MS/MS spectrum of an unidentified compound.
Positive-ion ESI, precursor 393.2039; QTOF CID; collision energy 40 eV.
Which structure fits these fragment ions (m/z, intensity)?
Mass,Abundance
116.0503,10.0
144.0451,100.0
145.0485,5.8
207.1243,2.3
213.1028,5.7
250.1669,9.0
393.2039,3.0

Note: [M+H]+ assumed; M = 393.2039 - 1.0073 = 392.1966 Da.
Mass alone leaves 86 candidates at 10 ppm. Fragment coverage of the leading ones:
C16H27F3N6S -1.0 ppm, 100%
C12H26FN10O2P +1.1 ppm, 100%
C21H24N6O2 +1.4 ppm, 100%
C18H25FN6O3 -1.5 ppm, 100%
C19H29N4O3P -2.8 ppm, 100%
Result: C21H24N6O2 (+1.4 ppm, RDBE 13). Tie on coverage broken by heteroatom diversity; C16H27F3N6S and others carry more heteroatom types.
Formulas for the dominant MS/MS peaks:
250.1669 C12H20N5O+, loss of C9H5NO
213.1028 C13H13N2O+, loss of C8H12N4O
144.0451 C9H6NO+, loss of C12H19N5O
116.0503 C8H6N+, loss of C13H19N5O2
Substructures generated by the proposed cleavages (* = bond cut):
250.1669 *N1CCN(c2cc(N3CCOCC3)ncn2)CC1
213.1028 *CCN(CC*)C(=O)c1cccc2[nH]ccc12
144.0451 *C(=O)c1cccc2[nH]ccc12
116.0503 *c1cccc2[nH]ccc12
So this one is 4-{4-[6-(morpholin-4-yl)pyrimidin-4-yl]piperazine-1-carbonyl}-1H-indole, C21H24N6O2, with SMILES O=C(c1cccc2[nH]ccc12)N1CCN(c2cc(N3CCOCC3)ncn2)CC1.
